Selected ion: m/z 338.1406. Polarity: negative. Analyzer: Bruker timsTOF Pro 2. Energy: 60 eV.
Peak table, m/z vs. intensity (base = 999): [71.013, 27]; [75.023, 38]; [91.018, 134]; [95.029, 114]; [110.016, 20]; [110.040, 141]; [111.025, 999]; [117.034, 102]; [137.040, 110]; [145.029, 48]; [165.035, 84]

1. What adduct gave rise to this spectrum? [M-H]-
2. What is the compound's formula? C17H22FNO5
3. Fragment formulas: 165.035 C9H6FO2-; 145.029 C9H5O2-; 137.040 C8H6FO-; 117.034 C8H5O-; 95.029 C6H4F-; 91.018 C6H3O-; 75.023 C6H3-
4. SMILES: C(=O)(O)C1(COC)CCN(C(=O)C(C)Oc2cccc(F)c2)CC1
5. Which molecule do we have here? 1-[2-(3-fluorophenoxy)propanoyl]-4-(methoxymethyl)piperidine-4-carboxylic acid
